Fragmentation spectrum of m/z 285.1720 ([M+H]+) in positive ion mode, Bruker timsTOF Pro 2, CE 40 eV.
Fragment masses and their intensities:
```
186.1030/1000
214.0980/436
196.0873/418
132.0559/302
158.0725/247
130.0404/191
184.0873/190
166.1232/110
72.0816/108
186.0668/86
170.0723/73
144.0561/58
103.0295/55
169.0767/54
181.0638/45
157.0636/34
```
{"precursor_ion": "C16H21N4O+", "formula": "C16H20N4O", "rdbe": "9", "groups": "amide, aniline nitrogen, nitrile, pyridine, piperidine, pyrrolidine", "smiles": "N#Cc1ccc(N2CCC(C(=O)N3CCCC3)CC2)cn1"}
